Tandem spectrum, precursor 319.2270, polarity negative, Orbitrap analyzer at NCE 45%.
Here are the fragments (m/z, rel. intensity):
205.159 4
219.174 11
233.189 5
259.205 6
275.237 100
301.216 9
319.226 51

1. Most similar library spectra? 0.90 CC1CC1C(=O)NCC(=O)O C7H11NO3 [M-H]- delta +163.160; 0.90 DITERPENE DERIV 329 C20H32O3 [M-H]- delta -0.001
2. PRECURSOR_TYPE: [M-H]-
3. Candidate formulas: C15H33ClN4O (0.0 ppm), C14H33N4O2P (+0.5 ppm), C20H32O3 (-2.7 ppm), C13H32N6OS (-4.9 ppm), C18H31F3O (+4.9 ppm); 7 CHNOPSFCl formulas within 5 ppm
4. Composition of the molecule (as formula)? C20H32O3
5. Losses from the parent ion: H2O (water) to 301.216; CO2 (carbon dioxide) to 275.237; C2H4O2 (acetic acid) to 259.205
6. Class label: Diterpenoids
7. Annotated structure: CC1=C(CCC(C)CC(=O)O)C2(C)CCCC(C)(C)C2CC1=O
